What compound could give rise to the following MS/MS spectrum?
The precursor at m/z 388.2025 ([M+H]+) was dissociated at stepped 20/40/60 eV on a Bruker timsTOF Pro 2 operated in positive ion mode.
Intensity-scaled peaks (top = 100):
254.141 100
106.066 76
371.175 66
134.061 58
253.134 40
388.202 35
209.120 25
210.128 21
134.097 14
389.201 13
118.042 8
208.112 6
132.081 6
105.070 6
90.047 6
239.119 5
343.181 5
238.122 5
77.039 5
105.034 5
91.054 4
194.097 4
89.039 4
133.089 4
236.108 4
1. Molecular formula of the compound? C24H25N3O2
2. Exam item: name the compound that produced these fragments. 4-({[(4-carbamoylphenyl)methyl](3,5-dimethylphenyl)amino}methyl)benzamide
3. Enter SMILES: c1(CN(Cc2ccc(C(N)=O)cc2)c2cc(C)cc(C)c2)ccc(C(N)=O)cc1
